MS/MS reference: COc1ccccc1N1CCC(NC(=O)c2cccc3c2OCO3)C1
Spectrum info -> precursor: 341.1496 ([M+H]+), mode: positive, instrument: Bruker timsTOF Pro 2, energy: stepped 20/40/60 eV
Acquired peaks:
341.152:999 <C19H21N2O4+>; 176.108:185 <C11H14NO+>; 161.084:48 <C10H11NO+>; 160.077:54 <C10H10NO+>;
149.024:514 <C8H5O3+>; 136.077:47 <C8H10NO+>; 133.053:84 <C8H7NO+>; 121.052:32 <C7H7NO+>;
121.029:26 <C7H5O2+>; 120.045:53 <C7H6NO+>
CCS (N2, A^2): 180.9
